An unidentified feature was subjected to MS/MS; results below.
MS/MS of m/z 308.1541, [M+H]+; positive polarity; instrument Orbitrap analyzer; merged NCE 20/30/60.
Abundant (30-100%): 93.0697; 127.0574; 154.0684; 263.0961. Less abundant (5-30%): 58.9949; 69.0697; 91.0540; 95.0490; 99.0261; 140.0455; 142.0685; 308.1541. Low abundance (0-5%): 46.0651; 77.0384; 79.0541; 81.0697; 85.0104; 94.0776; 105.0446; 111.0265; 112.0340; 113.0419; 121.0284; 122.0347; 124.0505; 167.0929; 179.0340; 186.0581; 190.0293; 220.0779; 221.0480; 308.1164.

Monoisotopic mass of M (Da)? 307.1467. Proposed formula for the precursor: C14H22N5OS+. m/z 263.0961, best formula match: C12H15N4OS+. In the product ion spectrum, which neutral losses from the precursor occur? C2H7N (dimethylamine or ethylamine) to 263.0961. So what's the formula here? C14H21N5OS. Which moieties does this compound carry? amide, aniline nitrogen, pyrazole, thiazole. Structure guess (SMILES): N(Cc1ncc(C(C)(C)C)s1)c1[nH]ncc1C(=O)N(C)C.
